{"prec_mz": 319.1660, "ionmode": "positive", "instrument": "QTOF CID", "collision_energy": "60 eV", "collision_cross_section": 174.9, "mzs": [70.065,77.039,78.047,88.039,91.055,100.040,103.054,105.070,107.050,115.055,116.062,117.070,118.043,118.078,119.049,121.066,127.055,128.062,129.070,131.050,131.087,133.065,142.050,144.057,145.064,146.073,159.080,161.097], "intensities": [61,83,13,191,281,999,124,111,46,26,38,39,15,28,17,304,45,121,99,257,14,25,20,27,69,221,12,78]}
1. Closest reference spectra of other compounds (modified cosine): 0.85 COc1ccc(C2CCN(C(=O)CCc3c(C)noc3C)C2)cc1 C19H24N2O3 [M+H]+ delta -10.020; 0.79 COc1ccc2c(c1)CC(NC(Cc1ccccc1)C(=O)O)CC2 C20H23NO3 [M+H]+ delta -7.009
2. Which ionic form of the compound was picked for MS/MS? [M+H]+
3. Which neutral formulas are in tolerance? C12H25F3N2O2S (-0.5 ppm), C17H28ClFS (+0.9 ppm), C17H22N2O4 (+2.4 ppm), C18H23FN2S (+6.7 ppm); 33 CHNOPSFCl formulas within 10 ppm
4. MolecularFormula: C17H22N2O4
5. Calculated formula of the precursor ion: C17H23N2O4+
6. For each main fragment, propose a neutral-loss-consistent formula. 146.073 C10H10O+, 131.050 C9H7O+, 128.062 C10H8+, 121.066 C8H9O+, 103.054 C8H7+, 100.040 C4H6NO2+, 91.055 C7H7+, 88.039 C3H6NO2+
7. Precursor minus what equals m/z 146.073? C7H13N2O3
8. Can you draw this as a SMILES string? COc1ccc(C2CCCN2C(=O)CCN2CCOC2=O)cc1
